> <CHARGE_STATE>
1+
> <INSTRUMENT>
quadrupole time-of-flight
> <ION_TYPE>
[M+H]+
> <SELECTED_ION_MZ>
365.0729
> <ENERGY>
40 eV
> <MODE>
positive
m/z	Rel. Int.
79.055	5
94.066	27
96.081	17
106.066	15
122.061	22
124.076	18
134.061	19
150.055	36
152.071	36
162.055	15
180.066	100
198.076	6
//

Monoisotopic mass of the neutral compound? 364.0648
Assign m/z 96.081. C6H10N+
Identify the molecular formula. C17H17ClN2O3S
Which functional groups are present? amide, thioether, benzene ring, aryl chloride
Propose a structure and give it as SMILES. c1(C2CCOCC2)nc(C(=O)N2CCSc3ccc(Cl)cc32)co1
